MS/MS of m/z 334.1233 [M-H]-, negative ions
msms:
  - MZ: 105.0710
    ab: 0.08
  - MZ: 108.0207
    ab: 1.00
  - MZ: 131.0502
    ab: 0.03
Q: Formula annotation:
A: C16H21N3O3S
Q: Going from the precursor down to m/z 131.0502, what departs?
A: C7H13N3O2S
Q: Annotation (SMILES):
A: CCS(=O)(=O)CCn1cc(NC(=O)Cc2ccccc2C)cn1
Q: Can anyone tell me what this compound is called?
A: N-{1-[2-(ethanesulfonyl)ethyl]-1H-pyrazol-4-yl}-2-(2-methylphenyl)acetamide
Q: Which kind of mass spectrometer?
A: Bruker timsTOF Pro 2
Q: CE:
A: 60 eV
Q: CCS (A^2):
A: 182.2
